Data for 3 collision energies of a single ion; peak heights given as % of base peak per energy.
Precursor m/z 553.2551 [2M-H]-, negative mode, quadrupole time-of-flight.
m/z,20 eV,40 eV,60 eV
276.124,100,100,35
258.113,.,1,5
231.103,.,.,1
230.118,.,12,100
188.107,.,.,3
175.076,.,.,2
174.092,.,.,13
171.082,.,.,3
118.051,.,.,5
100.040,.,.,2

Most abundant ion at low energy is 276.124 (C15H18NO4-); at high energy it is 230.118 (C14H16NO2-).
{"fragments": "276.124 C15H18NO4-; 230.118 C14H16NO2-; 174.092 C11H12NO-", "formula": "C15H19NO4", "smiles": "OC(=O)C(C)(O)CNC(=O)C1CCc2ccccc2C1"}
